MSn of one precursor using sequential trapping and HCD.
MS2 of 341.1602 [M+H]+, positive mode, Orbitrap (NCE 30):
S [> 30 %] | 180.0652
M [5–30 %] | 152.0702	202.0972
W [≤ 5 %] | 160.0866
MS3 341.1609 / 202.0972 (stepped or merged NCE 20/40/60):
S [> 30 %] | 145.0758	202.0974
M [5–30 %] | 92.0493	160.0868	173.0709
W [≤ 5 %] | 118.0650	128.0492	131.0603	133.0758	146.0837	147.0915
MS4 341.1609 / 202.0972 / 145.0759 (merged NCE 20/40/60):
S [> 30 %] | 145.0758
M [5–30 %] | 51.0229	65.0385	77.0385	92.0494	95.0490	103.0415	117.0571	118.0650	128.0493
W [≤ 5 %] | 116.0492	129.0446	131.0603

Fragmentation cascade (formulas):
C18H21N4O3+, minus C7H9NO2 gives C11H12N3O+, minus C2H3NO gives C9H9N2+
Best-fit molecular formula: C18H20N4O3
Candidate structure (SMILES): C(NC(=O)Cn1cc(OC)c(=O)cc1C)c1nc2ccccc2n1C
